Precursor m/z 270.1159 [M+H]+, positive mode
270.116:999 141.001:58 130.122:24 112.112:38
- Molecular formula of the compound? C13H19NO3S
- Identify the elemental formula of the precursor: C13H20NO3S+
- RDB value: 5
- Please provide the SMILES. s1ccc(CN2CCCCCC2CO)c1C(=O)O
- Which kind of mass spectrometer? Orbitrap ID-X
- CE: NCE 20
